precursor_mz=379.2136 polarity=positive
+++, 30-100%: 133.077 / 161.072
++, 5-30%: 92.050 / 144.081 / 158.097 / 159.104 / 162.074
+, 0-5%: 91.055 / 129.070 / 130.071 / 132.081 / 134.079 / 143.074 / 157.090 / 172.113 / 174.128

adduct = [M+H]+
candidate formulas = C22H26N4O2 (+2.0 ppm), C18H31FO7 (+2.5 ppm), C17H24F2N8 (-7.6 ppm); 52 CHNOPSFCl formulas within 10 ppm
formula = C22H26N4O2
fragments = 174.128 C12H16N+, 161.072 C9H9N2O+, 159.104 C11H13N+, 158.097 C11H12N+, 144.081 C10H10N+, 143.074 C10H9N+, 133.077 C8H9N2+, 92.050 C6H6N+
diagnostic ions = 91.055 = benzyl/tropylium
smiles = CN(C)c1cccc(C2CCCN2C(=O)Cn2c(=O)n(C)c3ccccc32)c1
instrument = Bruker timsTOF Pro 2
collision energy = 60 eV
ccs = 187.8
